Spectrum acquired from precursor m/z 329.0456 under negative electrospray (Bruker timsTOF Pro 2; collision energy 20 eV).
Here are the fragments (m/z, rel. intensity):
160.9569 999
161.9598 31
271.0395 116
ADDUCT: [M-H]-
NEUTRAL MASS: 330.0538
FORMULA: C14H16Cl2N2O3
GROUPS: amide; lactam; benzene ring; aryl chloride
SMILES: O=C(COc1ccc(Cl)cc1Cl)NCC1CCCC(=O)N1
